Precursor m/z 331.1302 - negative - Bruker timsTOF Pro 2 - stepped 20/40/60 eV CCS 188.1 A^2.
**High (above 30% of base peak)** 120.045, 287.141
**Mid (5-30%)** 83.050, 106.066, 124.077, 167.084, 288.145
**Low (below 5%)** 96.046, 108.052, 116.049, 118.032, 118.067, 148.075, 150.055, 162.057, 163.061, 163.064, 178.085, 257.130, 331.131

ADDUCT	[M-H]-
FORMULA	C17H20N2O5
SMILES	COc1ccc(CNC(=O)CCc2c(C)noc2C)cc1C(=O)O
NAME	5-{[3-(3,5-dimethyl-1,2-oxazol-4-yl)propanamido]methyl}-2-methoxybenzoic acid
